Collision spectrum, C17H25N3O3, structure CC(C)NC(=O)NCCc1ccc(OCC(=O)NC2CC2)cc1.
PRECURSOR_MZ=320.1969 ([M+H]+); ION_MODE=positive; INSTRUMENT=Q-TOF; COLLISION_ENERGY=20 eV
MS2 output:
218.1182 = 1.00 C13H16NO2+, 235.1445 = 0.59 C13H19N2O2+, 320.1964 = 0.12 C17H26N3O3+, 261.1233 = 0.06 C14H17N2O3+, 70.0651 = 0.02 C4H8N+
Ion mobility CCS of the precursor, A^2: 171.7
